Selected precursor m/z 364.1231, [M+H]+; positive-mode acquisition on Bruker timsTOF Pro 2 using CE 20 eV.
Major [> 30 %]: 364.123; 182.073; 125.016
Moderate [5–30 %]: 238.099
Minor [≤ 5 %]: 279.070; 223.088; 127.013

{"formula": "C18H19ClFN3O2", "groups": "amide; tertiary amine; benzene ring; aryl fluoride; aryl chloride", "smiles": "CCN(CC(=O)Nc1ccc(F)c(C(N)=O)c1)Cc1ccc(Cl)cc1"}
